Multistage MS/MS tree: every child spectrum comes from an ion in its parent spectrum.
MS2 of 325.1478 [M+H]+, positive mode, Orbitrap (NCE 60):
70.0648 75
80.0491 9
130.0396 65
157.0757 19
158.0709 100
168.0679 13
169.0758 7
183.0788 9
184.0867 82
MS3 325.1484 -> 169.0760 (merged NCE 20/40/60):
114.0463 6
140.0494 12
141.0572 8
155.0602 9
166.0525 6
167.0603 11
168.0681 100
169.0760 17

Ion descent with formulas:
C18H21N4S+ -(C7H12N2S)-> C11H9N2+
Question: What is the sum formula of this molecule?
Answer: C18H20N4S
Question: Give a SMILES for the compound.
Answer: c1(C#N)ncccc1N1CCC(N2CCc3sccc3C2)CC1
